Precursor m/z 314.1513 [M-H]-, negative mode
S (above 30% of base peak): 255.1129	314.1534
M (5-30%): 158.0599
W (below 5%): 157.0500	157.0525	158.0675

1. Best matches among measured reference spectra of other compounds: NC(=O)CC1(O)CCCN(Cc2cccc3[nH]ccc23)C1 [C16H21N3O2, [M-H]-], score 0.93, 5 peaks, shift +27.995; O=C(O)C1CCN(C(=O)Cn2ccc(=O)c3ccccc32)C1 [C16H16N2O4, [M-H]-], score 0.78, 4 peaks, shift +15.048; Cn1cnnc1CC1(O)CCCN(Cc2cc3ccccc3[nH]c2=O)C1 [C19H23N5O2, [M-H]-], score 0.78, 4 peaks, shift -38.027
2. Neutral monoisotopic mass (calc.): 315.1583
3. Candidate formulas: C17H21N3O3 (+0.9 ppm), C15H26NO4P (-4.3 ppm), C10H18FN9O2 (+5.8 ppm), C13H27ClFNO4 (-8.5 ppm); 34 CHNOPSFCl formulas within 10 ppm
4. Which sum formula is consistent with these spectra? C17H21N3O3
5. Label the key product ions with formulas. 255.1129 C15H15N2O2-; 158.0599 C10H8NO-
6. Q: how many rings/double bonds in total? 9
7. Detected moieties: amide, alcohol, tertiary amine, benzene ring, pyridine, piperidine
8. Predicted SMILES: NC(=O)CC1(O)CCCN(Cc2cc3ccccc3[nH]c2=O)C1
9. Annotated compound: 2-{3-hydroxy-1-[(2-oxo-1,2-dihydroquinolin-3-yl)methyl]piperidin-3-yl}acetamide
10. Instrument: Bruker timsTOF Pro 2
11. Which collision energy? 20 eV
12. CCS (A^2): 174.0
